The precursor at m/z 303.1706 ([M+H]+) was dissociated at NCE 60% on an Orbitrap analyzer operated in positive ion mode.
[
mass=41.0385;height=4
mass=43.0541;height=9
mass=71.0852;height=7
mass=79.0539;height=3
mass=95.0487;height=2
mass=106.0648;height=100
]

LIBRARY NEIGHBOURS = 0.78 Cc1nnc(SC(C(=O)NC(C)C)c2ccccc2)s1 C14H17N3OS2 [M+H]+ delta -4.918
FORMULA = C17H22N2O3
PRECURSOR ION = C17H23N2O3+
FRAGMENTS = 106.0648 C7H8N+, 71.0852 C5H11+, 43.0541 C3H7+, 41.0385 C3H5+
GROUPS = amide, imide, benzene ring
SMILES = CCCCCC(=O)N(CN1C(=O)CCC1=O)c1ccccc1
